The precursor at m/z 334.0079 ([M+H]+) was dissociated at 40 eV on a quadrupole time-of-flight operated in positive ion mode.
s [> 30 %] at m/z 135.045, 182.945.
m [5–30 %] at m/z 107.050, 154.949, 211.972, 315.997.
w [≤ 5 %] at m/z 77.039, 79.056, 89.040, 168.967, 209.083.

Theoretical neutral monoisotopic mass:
333.0001
Looking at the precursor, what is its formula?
C15H13BrNO3+
Propose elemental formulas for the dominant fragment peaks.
211.972 C8H7BrNO+, 182.945 C7H4BrO+, 135.045 C8H7O2+
Any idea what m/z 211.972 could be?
C8H7BrNO+
Neutral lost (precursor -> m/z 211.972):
C7H6O2
Peaks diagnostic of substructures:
77.039 = phenyl
Molecular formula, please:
C15H12BrNO3
Calculate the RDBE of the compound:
10
Substructures:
carboxylic acid; amide; benzene ring; aryl bromide
What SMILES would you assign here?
O=C(O)c1cccc(CNC(=O)c2ccccc2Br)c1
